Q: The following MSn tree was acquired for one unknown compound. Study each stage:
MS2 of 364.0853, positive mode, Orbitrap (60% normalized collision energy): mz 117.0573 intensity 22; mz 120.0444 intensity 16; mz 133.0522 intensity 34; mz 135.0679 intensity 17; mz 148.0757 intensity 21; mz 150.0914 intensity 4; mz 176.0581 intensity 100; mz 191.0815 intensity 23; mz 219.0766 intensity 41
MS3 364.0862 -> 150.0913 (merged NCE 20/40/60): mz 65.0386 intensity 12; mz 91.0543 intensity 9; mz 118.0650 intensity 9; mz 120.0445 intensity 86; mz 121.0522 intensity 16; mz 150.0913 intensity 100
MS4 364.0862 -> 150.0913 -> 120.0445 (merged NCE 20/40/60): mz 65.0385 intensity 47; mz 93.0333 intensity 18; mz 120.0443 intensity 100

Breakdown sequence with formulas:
C17H16ClFN3O3+ -(C8H4ClFN2O2)-> C9H12NO+ -(C2H6)-> C7H6NO+
adduct	[M+H]+
formula	C17H15ClFN3O3
smiles	COc1ccc(C(=O)Nc2cccc(F)c2Cl)cc1N1CCNC1=O
